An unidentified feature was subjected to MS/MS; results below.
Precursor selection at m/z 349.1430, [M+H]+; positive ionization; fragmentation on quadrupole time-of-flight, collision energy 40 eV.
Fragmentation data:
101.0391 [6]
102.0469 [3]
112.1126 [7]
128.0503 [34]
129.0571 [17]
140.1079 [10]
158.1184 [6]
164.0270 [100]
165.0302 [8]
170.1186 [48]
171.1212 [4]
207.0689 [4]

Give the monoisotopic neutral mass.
348.1353
Ion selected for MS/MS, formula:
C17H22ClN4O2+
What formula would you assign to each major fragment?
170.1186 C9H16NO2+; 158.1184 C8H16NO2+; 140.1079 C8H14NO+; 112.1126 C7H14N+
Fragment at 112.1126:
C7H14N+
Neutral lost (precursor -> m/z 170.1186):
C8H6ClN3
Which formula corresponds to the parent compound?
C17H21ClN4O2
RDBE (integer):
9
Functional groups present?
carboxylic acid; tertiary amine; benzene ring; piperidine; aryl chloride
Structure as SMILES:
CC1CCC(C(=O)O)C(C)N1Cc1cn(-c2ccc(Cl)cc2)nn1
What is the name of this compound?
rac-(2R,3R,6S)-1-{[1-(4-chlorophenyl)-1H-1,2,3-triazol-4-yl]methyl}-2,6-dimethylpiperidine-3-carboxylic acid
